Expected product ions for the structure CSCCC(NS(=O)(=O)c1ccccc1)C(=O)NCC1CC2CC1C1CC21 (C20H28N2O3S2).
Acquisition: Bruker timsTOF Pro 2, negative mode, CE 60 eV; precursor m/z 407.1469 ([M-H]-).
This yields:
63.9632 6 O2S-
77.0399 24 C6H5-
92.0511 33
93.0344 8
141.0018 100 C6H5O2S-
156.0129 59 C6H6NO2S-
182.0269 2 C8H8NO2S-
190.1227 5 C12H16NO-
CCS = 200.5
